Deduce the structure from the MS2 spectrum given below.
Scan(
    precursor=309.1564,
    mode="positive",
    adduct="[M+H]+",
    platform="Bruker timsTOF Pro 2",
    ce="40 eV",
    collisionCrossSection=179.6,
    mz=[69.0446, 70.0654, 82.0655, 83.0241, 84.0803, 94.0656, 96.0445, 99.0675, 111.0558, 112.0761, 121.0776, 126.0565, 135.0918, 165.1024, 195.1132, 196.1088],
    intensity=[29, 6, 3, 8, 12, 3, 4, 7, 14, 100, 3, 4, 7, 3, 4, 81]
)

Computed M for [M+H]+: 309.1564 - 1.0073 = 308.1491
24 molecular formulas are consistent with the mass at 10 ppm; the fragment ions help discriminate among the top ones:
C14H20N4O4 +2.2 ppm, 100%
C13H23F2N2O2P +8.4 ppm, 100%
C9H18F2N8O2 -9.6 ppm, 100%
Fragment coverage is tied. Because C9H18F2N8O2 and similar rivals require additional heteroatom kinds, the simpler C14H20N4O4 is chosen (+2.2 ppm; RDBE 7).
The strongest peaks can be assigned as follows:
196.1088 C9H14N3O2+, loss of C5H7NO2
135.0918 C8H11N2+, loss of C6H10N2O4
112.0761 C6H10NO+, loss of C8H11N3O3
111.0558 C5H7N2O+, loss of C9H14N2O3
84.0803 C5H10N+, loss of C9H11N3O4
83.0241 C3H3N2O+, loss of C11H18N2O3
69.0446 C3H5N2+, loss of C11H16N2O4
Matched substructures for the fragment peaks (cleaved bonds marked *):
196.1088 *CN1CC(C)OC(c2nc(C)no2)C1
112.0761 *CN1CC(*)OC(C)C1
111.0558 *CC(*)c1nc(C)no1
83.0241 *c1nc(C)no1
Our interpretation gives (2R,6R)-4-{[5-(methoxymethyl)-1,2-oxazol-3-yl]methyl}-2-methyl-6-(3-methyl-1,2,4-oxadiazol-5-yl)morpholine (C14H20N4O4): COCc1cc(CN2CC(C)OC(c3nc(C)no3)C2)no1
The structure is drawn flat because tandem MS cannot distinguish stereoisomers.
